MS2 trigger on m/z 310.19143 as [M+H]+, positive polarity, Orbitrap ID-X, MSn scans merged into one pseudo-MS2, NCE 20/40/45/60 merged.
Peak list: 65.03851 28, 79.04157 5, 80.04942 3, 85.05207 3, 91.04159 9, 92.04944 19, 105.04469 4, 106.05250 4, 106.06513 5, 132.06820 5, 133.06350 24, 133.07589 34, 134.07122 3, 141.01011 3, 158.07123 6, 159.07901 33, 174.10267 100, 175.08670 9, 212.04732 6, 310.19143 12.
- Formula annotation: C19H23N3O
- Classification: Benzodiazines
- functional_groups: amide; benzene ring
- Write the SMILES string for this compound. C1(CC(=O)Nc2ccc3nc(C)c(C)nc3c2)CC2CCC1C2
- Compound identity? 2-bicyclo[2.2.1]hept-2-yl-N-(2,3-dimethylquinoxalin-6-yl)acetamide
